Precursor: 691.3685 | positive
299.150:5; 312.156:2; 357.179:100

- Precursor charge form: [2M+Na]+
- What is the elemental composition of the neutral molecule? C18H26N2O4
- Peak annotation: 357.179 C18H26N2NaO4+
- Predicted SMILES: COc1ccc(NC(=O)CC2CCCC(C)C2)cc1OCC(N)=O
- Which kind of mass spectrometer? Bruker timsTOF Pro 2
- Collision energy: 60 eV
- CCS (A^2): 261.4
